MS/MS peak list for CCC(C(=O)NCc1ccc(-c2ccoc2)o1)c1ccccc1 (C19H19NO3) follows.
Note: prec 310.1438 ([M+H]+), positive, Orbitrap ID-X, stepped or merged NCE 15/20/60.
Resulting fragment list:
low (0-5%): m/z 65.0383 [C5H5+]	81.0332 [C5H5O+]
mid (5-30%): m/z 91.0538 [C7H7+]	95.0124	119.0488 [C8H7O+]
high (30-100%): m/z 147.0438 [C9H7O2+]
